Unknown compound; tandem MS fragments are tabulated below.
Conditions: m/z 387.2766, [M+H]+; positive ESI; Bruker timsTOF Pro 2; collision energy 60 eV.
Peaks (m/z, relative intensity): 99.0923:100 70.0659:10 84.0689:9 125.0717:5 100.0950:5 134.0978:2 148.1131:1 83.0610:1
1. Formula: C22H34N4O2
2. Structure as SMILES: Cc1cccc(NC(=O)CN2CCN(C(=O)NC3CCC(C)CC3)CC2)c1C
